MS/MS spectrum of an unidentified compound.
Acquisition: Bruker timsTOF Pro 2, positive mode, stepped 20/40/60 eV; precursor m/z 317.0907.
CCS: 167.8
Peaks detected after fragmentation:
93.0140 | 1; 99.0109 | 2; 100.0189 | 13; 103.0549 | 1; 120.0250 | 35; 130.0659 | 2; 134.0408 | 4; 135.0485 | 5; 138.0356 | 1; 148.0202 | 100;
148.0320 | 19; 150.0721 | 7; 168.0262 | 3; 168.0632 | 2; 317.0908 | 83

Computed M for [M+H]+: 317.0907 - 1.0073 = 316.0834
Accurate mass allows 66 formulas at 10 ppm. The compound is C17H11F3N2O (+3.4 ppm, 12 rings plus double bonds).
Working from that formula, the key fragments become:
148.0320 C9H5FO+, loss of C8H7F2N2
148.0202 C8H3FNO+, loss of C9H9F2N
Proposed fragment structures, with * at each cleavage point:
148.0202 *C(=O)c1ccc(F)c(C#N)c1
Final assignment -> 5-(6,8-difluoro-1,2,3,4-tetrahydroquinoline-1-carbonyl)-2-fluorobenzonitrile, C17H11F3N2O, N#Cc1cc(C(=O)N2CCCc3cc(F)cc(F)c32)ccc1F
